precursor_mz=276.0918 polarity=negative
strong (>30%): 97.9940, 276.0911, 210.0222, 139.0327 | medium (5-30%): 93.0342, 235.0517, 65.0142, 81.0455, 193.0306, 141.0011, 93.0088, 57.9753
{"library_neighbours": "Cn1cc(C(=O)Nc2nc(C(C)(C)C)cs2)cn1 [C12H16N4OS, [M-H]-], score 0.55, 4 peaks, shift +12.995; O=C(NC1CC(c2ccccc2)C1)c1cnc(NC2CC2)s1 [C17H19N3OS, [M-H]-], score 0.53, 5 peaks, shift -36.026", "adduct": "[M-H]-", "candidate_formulas": "C12H15N5OS (-2.4 ppm), C11H19NO5S (+2.5 ppm), C12H21ClNO2P (-2.8 ppm), C7H18F2N3O4P (-4.4 ppm); 13 CHNOPSFCl formulas within 5 ppm", "formula": "C12H15N5OS", "smiles": "Cn1nccc1CNC(=O)c1cnc(NC2CC2)s1", "instrument": "Orbitrap ID-X, MSn scans merged into one pseudo-MS2", "collision_energy": "stepped or merged NCE 20/30/40/60"}
